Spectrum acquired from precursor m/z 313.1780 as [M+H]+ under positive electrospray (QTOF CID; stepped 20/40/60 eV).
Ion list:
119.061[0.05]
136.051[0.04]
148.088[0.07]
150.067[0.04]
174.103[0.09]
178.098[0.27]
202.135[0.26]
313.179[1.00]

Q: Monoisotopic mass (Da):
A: 312.1699
Q: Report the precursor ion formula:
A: C16H21N6O+
Q: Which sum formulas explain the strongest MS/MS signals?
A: 202.135 C12H16N3+, 178.098 C9H12N3O+, 174.103 C10H12N3+, 150.067 C7H8N3O+, 148.088 C8H10N3+, 136.051 C6H6N3O+, 119.061 C7H7N2+
Q: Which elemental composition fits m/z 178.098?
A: C9H12N3O+
Q: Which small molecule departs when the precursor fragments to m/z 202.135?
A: C4H5N3O
Q: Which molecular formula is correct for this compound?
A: C16H20N6O
Q: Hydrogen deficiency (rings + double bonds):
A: 10
Q: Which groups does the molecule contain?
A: aniline nitrogen; piperidine; pyrimidine
Q: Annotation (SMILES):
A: C1C(Nc2ccnc(C3CC3)n2)CCCN1c1ncc[nH]c1=O
